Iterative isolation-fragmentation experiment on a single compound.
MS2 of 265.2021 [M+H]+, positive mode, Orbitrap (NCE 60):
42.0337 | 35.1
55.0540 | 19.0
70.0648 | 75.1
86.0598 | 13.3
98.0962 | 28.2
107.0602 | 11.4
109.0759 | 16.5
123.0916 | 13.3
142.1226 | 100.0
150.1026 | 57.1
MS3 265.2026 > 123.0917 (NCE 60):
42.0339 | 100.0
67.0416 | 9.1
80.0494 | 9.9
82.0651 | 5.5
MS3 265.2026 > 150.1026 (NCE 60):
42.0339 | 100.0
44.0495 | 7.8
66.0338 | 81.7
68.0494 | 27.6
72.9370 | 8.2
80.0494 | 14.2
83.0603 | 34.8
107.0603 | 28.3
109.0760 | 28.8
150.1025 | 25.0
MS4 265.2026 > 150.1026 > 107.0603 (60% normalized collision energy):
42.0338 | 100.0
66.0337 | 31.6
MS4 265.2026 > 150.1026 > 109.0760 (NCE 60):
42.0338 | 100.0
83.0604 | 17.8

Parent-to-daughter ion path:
C14H25N4O+ -(C7H14N2O)-> C7H11N2+
C14H25N4O+ -(C6H13NO)-> C8H12N3+ -(C2H5N)-> C6H7N2+
C14H25N4O+ -(C6H13NO)-> C8H12N3+ -(C2H3N)-> C6H9N2+
1. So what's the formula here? C14H24N4O
2. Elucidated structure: Cc1nc(C)cc(NCCN2CCOC(C)(C)C2)n1
3. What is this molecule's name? N-[2-(2,2-dimethylmorpholin-4-yl)ethyl]-2,6-dimethylpyrimidin-4-amine
